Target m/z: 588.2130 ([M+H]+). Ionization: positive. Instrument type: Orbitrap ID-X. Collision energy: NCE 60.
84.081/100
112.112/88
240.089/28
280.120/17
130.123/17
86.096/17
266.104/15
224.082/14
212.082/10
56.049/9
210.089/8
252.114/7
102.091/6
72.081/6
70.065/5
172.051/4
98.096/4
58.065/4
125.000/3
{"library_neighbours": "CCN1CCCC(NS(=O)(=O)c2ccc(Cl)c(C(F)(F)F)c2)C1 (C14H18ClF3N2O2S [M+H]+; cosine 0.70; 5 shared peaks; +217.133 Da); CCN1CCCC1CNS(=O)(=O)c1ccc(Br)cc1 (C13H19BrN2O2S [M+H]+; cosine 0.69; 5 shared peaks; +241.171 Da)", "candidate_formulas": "C26H31FN7O6P (0.0 ppm), C17H42N5O11PS2 (-0.4 ppm), C29H30N7O5P (+1.9 ppm), C19H35ClF5N7O4S (-3.9 ppm), C20H42FNO13S2 (-4.2 ppm); 300 CHNOPSFCl formulas within 5 ppm", "formula": "C26H31FN7O6P", "groups": "amide; tertiary amine; phosphate; benzene ring; pyrazole; pyrimidine; aryl fluoride", "smiles": "C(C)N(CCCOc1ccc2c(Nc3cc(CC(=O)Nc4cccc(F)c4)[nH]n3)ncnc2c1)CCOP(=O)(O)O", "name": "Barasertib"}
